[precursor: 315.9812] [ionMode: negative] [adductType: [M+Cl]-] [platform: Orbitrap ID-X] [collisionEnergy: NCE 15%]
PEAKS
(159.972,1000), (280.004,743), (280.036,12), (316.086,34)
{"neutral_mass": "281.0123", "precursor_ion": "C12H9Cl3N3O-", "fragments": "280.004 C12H8Cl2N3O-; 159.972 C6H4Cl2N-", "neutral_losses": "ClH (hydrogen chloride) to 280.004", "formula": "C12H9Cl2N3O", "rdbe": "9", "groups": "urea, benzene ring, pyridine, aryl chloride", "smiles": "O=C(Nc1cccnc1)Nc1cc(Cl)ccc1Cl"}
